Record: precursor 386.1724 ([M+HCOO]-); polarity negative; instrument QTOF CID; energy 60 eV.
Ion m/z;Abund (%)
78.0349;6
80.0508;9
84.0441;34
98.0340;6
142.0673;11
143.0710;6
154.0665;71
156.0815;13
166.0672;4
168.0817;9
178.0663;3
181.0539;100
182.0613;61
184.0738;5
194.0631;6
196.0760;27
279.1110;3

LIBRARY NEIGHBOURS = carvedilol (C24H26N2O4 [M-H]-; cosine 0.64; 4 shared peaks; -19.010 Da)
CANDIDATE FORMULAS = C10H25FN7O3P (+0.4 ppm), C19H23N3O3 (+0.7 ppm), C17H25F2N3S (+1.4 ppm); 43 CHNOPSFCl formulas within 10 ppm
FORMULA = C19H23N3O3
RDBE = 10
NAME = 2-{3-hydroxy-1-[3-(quinolin-2-yl)propanoyl]piperidin-3-yl}acetamide
SMILES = NC(=O)CC1(O)CCCN(C(=O)CCc2ccc3ccccc3n2)C1
